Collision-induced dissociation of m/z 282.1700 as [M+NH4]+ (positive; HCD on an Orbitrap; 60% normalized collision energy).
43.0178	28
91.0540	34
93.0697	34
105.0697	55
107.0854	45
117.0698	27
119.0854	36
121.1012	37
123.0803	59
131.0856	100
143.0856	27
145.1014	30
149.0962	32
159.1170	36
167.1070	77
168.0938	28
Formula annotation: C15H20O4
Into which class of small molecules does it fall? Organoheterocyclic compounds / Oxanes
Assign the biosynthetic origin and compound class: Terpenoids; Sesquiterpenoids
Give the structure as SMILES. C=C(C(=O)O)C1CC2(C)C(=O)CCC23OC1CC3C
Identified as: Ambrosic acid
